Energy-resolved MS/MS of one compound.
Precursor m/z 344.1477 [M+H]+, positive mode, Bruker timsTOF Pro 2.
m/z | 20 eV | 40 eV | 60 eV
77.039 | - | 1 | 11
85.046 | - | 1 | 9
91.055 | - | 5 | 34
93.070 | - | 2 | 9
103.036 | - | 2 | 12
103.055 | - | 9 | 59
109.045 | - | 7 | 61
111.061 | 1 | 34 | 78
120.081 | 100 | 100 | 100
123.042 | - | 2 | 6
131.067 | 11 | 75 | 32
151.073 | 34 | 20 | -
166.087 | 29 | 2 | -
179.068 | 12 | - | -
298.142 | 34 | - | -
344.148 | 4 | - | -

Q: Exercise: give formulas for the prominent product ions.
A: 298.142 C16H19F3NO+, 179.068 C8H10F3O+, 151.073 C7H10F3+, 131.067 C7H9F2+, 120.081 C8H10N+, 111.061 C7H8F+, 103.036 C5H5F2+
Q: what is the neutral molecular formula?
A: C17H20F3NO3
Q: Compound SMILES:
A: O=C(O)C(Cc1ccccc1)NC(=O)C1CCCCC1C(F)(F)F
